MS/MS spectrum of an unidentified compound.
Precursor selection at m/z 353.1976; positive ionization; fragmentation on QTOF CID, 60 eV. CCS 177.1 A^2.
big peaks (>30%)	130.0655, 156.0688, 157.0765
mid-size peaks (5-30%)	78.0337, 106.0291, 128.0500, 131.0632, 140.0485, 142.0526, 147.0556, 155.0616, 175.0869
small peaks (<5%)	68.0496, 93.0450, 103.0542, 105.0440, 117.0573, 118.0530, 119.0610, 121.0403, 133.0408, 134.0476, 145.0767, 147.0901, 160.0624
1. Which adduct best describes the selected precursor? [M+H]+
2. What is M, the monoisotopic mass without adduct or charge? 352.1899
3. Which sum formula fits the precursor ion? C20H25N4O2+
4. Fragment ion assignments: 175.0869 C10H11N2O+, 157.0765 C10H9N2+, 156.0688 C10H8N2+, 147.0556 C8H7N2O+, 130.0655 C9H8N+
5. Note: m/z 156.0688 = C10H8N2+
6. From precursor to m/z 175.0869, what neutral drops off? C10H14N2O
7. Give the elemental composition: C20H24N4O2
8. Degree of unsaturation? 11
9. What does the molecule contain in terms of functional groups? amide; aniline nitrogen; pyridine; pyrrolidine
10. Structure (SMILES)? C1CCN(c2ncccc2C(=O)N2CCC(OCc3ccncc3)C2)C1
